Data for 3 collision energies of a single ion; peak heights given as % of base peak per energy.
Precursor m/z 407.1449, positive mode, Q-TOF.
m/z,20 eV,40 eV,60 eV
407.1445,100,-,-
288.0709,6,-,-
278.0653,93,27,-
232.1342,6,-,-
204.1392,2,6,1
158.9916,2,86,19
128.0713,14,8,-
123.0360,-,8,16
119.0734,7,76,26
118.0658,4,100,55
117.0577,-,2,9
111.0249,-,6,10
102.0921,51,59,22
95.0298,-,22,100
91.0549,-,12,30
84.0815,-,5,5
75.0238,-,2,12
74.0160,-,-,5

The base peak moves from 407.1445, C20H24FN2O4S+, at the lowest energy to 95.0298, C6H4F+, at the highest.
Adduct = [M+H]+
Formula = C20H23FN2O4S
Smiles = CC1CN(C(=O)C(Cc2ccccc2)NS(=O)(=O)c2ccccc2F)CCO1
Name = 2-fluoro-N-[1-(2-methylmorpholin-4-yl)-1-oxo-3-phenylpropan-2-yl]benzene-1-sulfonamide
